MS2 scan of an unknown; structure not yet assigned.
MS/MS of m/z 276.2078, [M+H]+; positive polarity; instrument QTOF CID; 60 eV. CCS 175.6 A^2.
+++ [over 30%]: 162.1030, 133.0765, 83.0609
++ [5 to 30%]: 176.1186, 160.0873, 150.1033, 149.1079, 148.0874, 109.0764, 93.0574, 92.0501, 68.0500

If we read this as [M+H]+, the neutral should be 276.2078 - 1.0073 = 275.2005 Da.
Tolerance 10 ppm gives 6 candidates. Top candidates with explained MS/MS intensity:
C13H26FN3O2 -1.4 ppm, 19%
C16H25N3O +2.8 ppm, 100%
C9H22FN9 +8.4 ppm, 33%
Formula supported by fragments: C16H25N3O, +2.8 ppm, RDBE 6.
The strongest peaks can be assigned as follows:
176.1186 C10H14N3+, loss of C6H12O
162.1030 C9H12N3+, loss of C7H14O
160.0873 C9H10N3+, loss of C7H16O
150.1033 C8H12N3+, loss of C8H14O
148.0874 C8H10N3+, loss of C8H16O
133.0765 C8H9N2+, loss of C8H17NO
68.0500 C4H6N+, loss of C12H20N2O
Cleavage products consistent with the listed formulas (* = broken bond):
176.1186 *C(*)CNc1cc(C)nc(C2CC2)n1
162.1030 *CNc1cc(C)nc(C2CC2)n1
160.0873 *CNc1cc(C)nc(C2CC2)n1
150.1033 *Nc1cc(C)nc(C2CC2)n1
Spectrum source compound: Cc1cc(NCC(O)C2CCCCC2)nc(C2CC2)n1, C16H25N3O.
